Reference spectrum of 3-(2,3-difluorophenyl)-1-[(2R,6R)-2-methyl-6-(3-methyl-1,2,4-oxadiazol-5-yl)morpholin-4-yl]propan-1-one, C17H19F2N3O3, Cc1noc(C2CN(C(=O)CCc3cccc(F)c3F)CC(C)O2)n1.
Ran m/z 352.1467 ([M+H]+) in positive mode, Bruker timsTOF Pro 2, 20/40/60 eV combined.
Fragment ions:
strong (>30%): 352.147 [C17H20F2N3O3+] 184.109 [C8H14N3O2+] 141.052 [C8H7F2+]
medium (5-30%): 226.105 [C12H14F2NO+] 169.047 [C9H7F2O+] 127.036 [C7H5F2+] 121.046 101.039 [C8H5+] 100.076 [C5H10NO+]
weak (<5%): 268.115 [C14H16F2NO2+] 115.036 [C6H5F2+] 91.055
Collision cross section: 167.3
